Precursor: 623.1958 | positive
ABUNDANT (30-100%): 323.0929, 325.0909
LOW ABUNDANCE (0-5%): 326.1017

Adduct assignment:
[2M+Na]+
Mass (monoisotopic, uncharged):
300.1029
Formula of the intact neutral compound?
C17H17ClN2O
Instrument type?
Bruker timsTOF Pro 2
Energy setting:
20 eV
Collision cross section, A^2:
239.5
